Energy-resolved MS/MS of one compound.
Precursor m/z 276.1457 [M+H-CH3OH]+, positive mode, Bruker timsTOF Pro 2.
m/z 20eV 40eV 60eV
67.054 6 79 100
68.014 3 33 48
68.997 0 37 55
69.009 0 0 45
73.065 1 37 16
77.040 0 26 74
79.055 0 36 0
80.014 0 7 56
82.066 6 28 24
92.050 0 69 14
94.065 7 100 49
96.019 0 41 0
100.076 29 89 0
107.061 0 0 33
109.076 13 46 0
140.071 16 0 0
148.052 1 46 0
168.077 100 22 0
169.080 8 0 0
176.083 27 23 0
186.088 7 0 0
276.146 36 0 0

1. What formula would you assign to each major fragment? 109.076 C6H9N2+, 107.061 C6H7N2+, 79.055 C6H7+, 73.065 C4H9O+, 69.009 C2HN2O+, 67.054 C5H7+
2. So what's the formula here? C14H21N5O3
3. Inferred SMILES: CCC(O)Cn1cc(-c2nc(C3(OC)CCCC3)no2)nn1
